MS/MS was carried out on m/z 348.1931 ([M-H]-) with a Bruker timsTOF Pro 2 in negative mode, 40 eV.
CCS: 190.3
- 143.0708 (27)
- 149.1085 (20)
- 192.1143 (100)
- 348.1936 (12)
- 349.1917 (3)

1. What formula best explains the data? C18H27N3O4
2. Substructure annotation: carboxylic acid; amide; pyrazole
3. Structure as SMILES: CCCn1ncc(C(=O)NCC(C(=O)O)C2CCOCC2)c1C1CC1
